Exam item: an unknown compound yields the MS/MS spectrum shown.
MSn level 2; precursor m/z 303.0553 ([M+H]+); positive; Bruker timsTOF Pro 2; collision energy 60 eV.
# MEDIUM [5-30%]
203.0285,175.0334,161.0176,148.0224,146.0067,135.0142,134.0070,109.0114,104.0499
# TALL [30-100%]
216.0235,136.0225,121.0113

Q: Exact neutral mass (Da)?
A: 302.0474
Q: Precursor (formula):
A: C13H11N4O3S+
Q: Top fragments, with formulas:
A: 109.0114 C6H5S+
Q: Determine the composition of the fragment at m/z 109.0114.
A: C6H5S+
Q: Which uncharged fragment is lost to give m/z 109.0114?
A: C7H6N4O3
Q: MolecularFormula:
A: C13H10N4O3S
Q: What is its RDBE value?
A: 11
Q: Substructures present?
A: phenol, thiophene, pyrimidine
Q: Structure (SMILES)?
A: C(=Cc1nc2c(=O)[nH]c(=O)n(C)c2nc1O)c1cccs1
